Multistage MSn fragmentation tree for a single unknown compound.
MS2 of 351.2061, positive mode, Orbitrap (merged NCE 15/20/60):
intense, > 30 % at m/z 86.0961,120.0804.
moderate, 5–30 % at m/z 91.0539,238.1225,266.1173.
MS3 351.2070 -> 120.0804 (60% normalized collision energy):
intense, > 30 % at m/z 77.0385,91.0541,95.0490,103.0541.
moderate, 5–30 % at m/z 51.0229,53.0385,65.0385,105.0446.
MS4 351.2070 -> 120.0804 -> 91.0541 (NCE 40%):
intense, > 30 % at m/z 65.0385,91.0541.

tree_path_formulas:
C22H27N2O2+ -(C14H17NO2)-> C8H10N+ -(CH3N)-> C7H7+
Adduct: [M+H]+
Formula: C22H26N2O2
Smiles: C1CCCN(C(=O)C(Cc2ccccc2)NC(=O)Cc2ccccc2)C1
